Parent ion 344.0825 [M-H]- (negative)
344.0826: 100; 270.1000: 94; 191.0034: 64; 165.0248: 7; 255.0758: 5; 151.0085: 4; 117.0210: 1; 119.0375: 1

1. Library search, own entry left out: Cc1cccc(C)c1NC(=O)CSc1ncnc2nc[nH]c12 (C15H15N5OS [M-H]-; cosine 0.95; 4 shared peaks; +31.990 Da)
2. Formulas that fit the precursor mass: C15H15N5O3S (+0.6 ppm), C11H18ClF2N3O5 (-1.5 ppm), C16H16N3O4P (+5.6 ppm), C8H15F3N7O3P (-8.2 ppm); 85 CHNOPSFCl formulas within 10 ppm
3. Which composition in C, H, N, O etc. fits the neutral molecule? C15H15N5O3S
4. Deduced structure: COc1ccc(NC(=O)CSc2ncnc3[nH]cnc23)cc1OC
5. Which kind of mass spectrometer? Bruker timsTOF Pro 2
6. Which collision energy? 20 eV
7. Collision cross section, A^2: 179.5
